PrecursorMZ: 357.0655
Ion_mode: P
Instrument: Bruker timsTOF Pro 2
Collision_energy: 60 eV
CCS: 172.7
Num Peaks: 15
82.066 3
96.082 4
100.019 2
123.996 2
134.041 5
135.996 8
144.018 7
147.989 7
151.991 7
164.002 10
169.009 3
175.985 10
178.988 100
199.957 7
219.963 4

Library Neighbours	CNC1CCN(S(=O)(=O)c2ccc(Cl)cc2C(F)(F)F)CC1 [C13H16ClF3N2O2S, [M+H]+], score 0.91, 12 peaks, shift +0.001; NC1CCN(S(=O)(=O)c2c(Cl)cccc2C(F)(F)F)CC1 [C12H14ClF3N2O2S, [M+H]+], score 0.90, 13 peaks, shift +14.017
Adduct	[M+H]+
Candidate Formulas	C10H18Cl2N6O2S (-1.9 ppm), C18H13ClF4O (-2.5 ppm), C13H16ClF3N2O2S (+2.6 ppm), C9H6F6N8O (+3.8 ppm), C9H14F6N4S2 (+5.1 ppm); 142 CHNOPSFCl formulas within 10 ppm
Formula	C13H16ClF3N2O2S
Smiles	CC1CC(N)CCN1S(=O)(=O)c1ccc(Cl)cc1C(F)(F)F
Name	1-[4-chloro-2-(trifluoromethyl)benzenesulfonyl]-2-methylpiperidin-4-amine
